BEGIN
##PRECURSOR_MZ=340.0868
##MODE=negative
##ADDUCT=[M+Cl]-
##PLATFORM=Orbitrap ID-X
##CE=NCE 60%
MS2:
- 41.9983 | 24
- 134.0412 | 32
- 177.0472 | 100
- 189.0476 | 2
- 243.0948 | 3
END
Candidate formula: C15H16FN3O3. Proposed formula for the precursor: C15H16ClFN3O3-. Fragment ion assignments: 177.0472 C9H6FN2O-, 134.0412 C8H5FN-, 41.9983 CNO-. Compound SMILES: NC(=O)C1(O)CCN(C(=O)c2cc3c(F)cccc3[nH]2)CC1.
